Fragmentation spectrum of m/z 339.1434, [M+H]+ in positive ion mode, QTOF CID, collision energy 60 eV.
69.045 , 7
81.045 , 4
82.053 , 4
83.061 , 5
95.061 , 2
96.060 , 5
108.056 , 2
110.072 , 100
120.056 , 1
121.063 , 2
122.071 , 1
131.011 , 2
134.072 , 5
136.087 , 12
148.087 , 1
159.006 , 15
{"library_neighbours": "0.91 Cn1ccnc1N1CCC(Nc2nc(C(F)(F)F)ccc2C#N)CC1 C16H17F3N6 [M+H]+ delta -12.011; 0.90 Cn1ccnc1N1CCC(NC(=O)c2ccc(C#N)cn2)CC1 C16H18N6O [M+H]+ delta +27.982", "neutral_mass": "338.1354", "formula": "C16H17F3N4O", "precursor_ion": "C16H18F3N4O+", "groups": "amide, benzene ring, piperidine, imidazole, aryl fluoride", "smiles": "Cn1ccnc1N1CCC(NC(=O)c2c(F)ccc(F)c2F)CC1", "name": "2,3,6-trifluoro-N-[1-(1-methyl-1H-imidazol-2-yl)piperidin-4-yl]benzamide"}
